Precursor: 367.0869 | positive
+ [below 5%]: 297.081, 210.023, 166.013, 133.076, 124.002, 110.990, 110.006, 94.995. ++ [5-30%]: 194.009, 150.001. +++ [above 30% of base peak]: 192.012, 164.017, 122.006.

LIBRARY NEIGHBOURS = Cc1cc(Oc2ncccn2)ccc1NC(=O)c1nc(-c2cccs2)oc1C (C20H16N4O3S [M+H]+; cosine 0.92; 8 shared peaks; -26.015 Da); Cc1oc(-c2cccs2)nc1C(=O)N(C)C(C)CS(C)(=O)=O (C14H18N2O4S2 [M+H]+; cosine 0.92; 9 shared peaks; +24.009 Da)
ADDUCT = [M+H]+
FORMULA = C18H14N4O3S
RDBE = 14
NAME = 5-methyl-N-[2-methyl-5-(1,3,4-oxadiazol-2-yl)phenyl]-2-(thiophen-2-yl)-1,3-oxazole-4-carboxamide
SMILES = Cc1ccc(-c2nnco2)cc1NC(=O)c1nc(-c2cccs2)oc1C
INSTRUMENT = Bruker timsTOF Pro 2
COLLISION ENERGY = 40 eV
CCS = 191.9
